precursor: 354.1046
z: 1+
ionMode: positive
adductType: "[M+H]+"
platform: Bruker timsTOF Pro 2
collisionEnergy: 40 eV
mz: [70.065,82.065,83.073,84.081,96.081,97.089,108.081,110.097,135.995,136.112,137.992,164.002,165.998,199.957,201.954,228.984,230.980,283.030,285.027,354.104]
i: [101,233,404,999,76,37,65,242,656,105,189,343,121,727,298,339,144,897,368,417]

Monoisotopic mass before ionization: 353.0965. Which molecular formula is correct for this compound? C16H20ClN3O2S. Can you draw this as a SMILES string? O=S(=O)(c1ccc(C#N)c(Cl)c1)N1CCCC1CN1CCCC1.
